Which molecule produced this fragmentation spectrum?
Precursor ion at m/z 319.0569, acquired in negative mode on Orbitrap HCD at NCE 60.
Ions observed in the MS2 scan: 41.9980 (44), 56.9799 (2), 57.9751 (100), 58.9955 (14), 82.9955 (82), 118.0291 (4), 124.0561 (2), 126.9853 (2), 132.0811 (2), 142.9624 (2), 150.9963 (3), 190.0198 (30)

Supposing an [M-H]- ion, M works out to 319.0569 + 1.0073 = 320.0642 Da.
My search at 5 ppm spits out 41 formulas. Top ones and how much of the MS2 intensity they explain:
C12H14F2N2O4S -0.2 ppm, 99%
C8H13FN8OS2 +1.2 ppm, 99%
C15H13FN2O3S +3.4 ppm, 99%
C15H16N2O2S2 -3.6 ppm, 100%
Rather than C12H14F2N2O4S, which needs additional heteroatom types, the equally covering C15H16N2O2S2 is selected (-3.6 ppm, RDBE 9).
Observed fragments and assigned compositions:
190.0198 C9H6N2OS-, loss of C6H9OS
82.9955 C4H3S-, loss of C11H12N2O2S
57.9751 CNS-, loss of C14H15NO2S
41.9980 CNO-, loss of C14H15NOS2; cyanate
Correct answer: O=C(NC(=S)N(CCO)Cc1ccccc1)c1cccs1 with formula C15H16N2O2S2
